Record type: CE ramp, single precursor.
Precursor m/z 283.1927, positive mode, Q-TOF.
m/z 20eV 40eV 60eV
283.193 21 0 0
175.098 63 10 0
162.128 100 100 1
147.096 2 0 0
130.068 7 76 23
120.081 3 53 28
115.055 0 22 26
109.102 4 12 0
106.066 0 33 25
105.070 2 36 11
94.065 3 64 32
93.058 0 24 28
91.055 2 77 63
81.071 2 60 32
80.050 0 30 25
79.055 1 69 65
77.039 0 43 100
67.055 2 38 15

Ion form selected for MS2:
[M+H]+
Assigned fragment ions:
175.098 C9H11N4+, 109.102 C8H13+, 105.070 C8H9+, 94.065 C6H8N+, 93.058 C6H7N+, 91.055 C7H7+, 81.071 C6H9+, 80.050 C5H6N+
Best-fit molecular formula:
C17H22N4
In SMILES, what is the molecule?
c1ccc(-n2cc(CNC3CC4(CCCC4)C3)nn2)cc1
